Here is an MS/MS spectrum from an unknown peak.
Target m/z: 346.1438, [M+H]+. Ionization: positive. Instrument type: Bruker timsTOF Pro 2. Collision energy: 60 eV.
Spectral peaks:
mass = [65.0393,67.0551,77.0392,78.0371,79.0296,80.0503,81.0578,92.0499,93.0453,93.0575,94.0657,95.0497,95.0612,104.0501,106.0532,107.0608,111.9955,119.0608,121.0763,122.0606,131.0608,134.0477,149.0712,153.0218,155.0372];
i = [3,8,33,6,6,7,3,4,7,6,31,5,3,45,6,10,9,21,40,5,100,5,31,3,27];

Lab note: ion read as [M+H]+, so M = 346.1438 - 1.0073 = 345.1365 Da.
With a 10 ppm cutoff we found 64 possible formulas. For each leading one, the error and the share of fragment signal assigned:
C15H19N7OS -1.9 ppm, 100%
C14H23N3O5S +2.0 ppm, 100%
C17H20ClN5O +2.6 ppm, 99%
Tie-break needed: C17H20ClN5O = C15H19N7OS on fragment coverage. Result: C17H20ClN5O (+2.6 ppm, RDBE 10).
Fragment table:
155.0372 C7H8ClN2+, loss of C10H13N3O
149.0712 C8H9N2O+, loss of C9H12ClN3
131.0608 C8H7N2+, loss of C9H14ClN3O
121.0763 C7H9N2+, loss of C10H12ClN3O
104.0501 C7H6N+, loss of C10H15ClN4O
Matched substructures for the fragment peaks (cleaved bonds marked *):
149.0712 *C(=O)c1cncnc1C(C)C
121.0763 *c1cncnc1C(C)C
Top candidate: 5-[4-(5-chloropyridin-2-yl)piperazine-1-carbonyl]-4-(propan-2-yl)pyrimidine, C17H20ClN5O, SMILES CC(C)c1ncncc1C(=O)N1CCN(c2ccc(Cl)cn2)CC1
